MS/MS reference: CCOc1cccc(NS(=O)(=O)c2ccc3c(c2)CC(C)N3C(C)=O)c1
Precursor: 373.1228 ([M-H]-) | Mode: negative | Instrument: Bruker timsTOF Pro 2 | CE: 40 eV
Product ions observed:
MZ = [373.122, 253.110, 345.091, 279.114, 280.120, 315.080, 238.054, 329.059, 136.077, 174.092, 237.103, 195.036, 287.051, 210.094, 251.119, 212.108, 303.080, 309.160, 135.068, 173.084]
rel = [100, 51, 29, 25, 21, 19, 15, 15, 9, 6, 6, 6, 5, 5, 5, 4, 4, 4, 3, 3]
ion = ["C19H21N2O4S-", "", "C17H17N2O4S-", "", "", "C16H15N2O3S-", "C11H12NO3S-", "C16H13N2O4S-", "C8H10NO-", "C11H12NO-", "", "C9H9NO2S-", "C14H11N2O3S-", "", "", "", "C15H15N2O3S-", "", "", "C11H11NO-"]
CCS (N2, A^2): 192.6
